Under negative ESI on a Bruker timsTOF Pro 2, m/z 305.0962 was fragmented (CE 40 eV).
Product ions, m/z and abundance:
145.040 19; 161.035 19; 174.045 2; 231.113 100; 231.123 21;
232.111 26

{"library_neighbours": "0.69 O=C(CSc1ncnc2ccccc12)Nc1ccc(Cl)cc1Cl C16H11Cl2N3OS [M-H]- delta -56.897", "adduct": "[M-H]-", "candidate_formulas": "C13H20FO5P (+0.8 ppm), C15H18N2O3S (-1.1 ppm), C10H21F3N2OS2 (-4.1 ppm), C10H16ClFN6O2 (+9.0 ppm); 52 CHNOPSFCl formulas within 10 ppm", "formula": "C15H18N2O3S", "precursor_ion": "C15H17N2O3S-", "fragments": "145.040 C8H5N2O-", "groups": "carboxylic acid; thioether; benzene ring; pyrimidine", "smiles": "C(Cn1c(SCC(=O)O)nc2ccccc2c1=O)C(C)C"}
